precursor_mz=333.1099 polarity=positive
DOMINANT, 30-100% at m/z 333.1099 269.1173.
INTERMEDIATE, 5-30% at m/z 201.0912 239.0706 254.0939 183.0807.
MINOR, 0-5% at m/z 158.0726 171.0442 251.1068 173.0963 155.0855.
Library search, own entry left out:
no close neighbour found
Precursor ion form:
[M+Na]+
Formulas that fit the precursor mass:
C19H18O4 (+0.5 ppm), C17H20F2OS (+1.2 ppm), C10H12F2N10 (-2.5 ppm), C14H27ClOS2 (+4.8 ppm); 21 CHNOPSFCl formulas within 5 ppm
Molecular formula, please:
C19H18O4
Which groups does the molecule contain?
ketone, methoxy, benzene ring, furan
Structure, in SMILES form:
COc1c(C(=O)CC(OC)c2ccccc2)ccc2occc12
Assigned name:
Ovalitenin B
Has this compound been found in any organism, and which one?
Pongamia pinnata
Which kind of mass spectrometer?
Orbitrap ID-X, MSn scans merged into one pseudo-MS2
Energy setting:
stepped or merged NCE 20/30/40/60
